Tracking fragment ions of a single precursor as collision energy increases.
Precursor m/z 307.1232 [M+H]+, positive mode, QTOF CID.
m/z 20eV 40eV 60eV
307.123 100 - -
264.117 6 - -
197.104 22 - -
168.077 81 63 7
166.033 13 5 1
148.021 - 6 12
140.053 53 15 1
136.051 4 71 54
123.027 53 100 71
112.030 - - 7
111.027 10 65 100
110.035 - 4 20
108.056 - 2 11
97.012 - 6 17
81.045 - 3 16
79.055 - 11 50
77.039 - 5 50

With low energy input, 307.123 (C14H19N4O2S+) is the prominent product ion; with high energy input, 111.027 (C6H7S+) is.
Question: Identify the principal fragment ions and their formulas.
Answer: 197.104 C8H13N4O2+, 168.077 C7H10N3O2+, 166.033 C8H8NOS+, 148.021 C8H6NS+, 140.053 C7H10NS+, 136.051 C6H6N3O+, 123.027 C7H7S+, 111.027 C6H7S+
Question: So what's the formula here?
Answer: C14H18N4O2S
Question: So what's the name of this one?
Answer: N-[1-(2-methoxyethyl)-1H-pyrazol-3-yl]-4H,5H,6H,7H-thieno[3,2-c]pyridine-5-carboxamide
Question: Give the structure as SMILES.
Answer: COCCn1ccc(NC(=O)N2CCc3sccc3C2)n1
